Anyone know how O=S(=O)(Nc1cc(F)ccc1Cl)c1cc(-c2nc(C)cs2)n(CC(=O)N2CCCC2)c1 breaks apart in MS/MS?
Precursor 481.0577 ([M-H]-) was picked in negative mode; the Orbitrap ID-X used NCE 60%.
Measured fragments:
44.998=8 / 98.006=9 / 142.994=79 / 144.001=100 / 175.033=39 / 176.040=9 / 191.028=33 / 193.043=17 / 197.039=8 / 202.098=17 / 203.027=33 / 230.075=11 / 238.994=13 / 249.035=5 / 269.042=48 / 272.085=7 / 274.101=37 / 318.027=13 / 333.004=6 / 381.988=19
